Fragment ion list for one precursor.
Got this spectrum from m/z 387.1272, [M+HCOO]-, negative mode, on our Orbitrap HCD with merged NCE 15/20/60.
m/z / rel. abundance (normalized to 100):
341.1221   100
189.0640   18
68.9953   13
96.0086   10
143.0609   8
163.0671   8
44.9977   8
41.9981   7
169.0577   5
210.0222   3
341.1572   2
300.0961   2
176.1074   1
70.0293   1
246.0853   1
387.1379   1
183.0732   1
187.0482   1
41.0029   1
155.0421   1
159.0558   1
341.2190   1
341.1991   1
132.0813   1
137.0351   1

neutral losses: CH2O2 (formic acid from the adduct) to 341.1221
formula: C15H17F3N4O2
smiles: Cc1cc(CNC(=O)Cn2nc(C(F)(F)F)c3c2CCCC3)on1
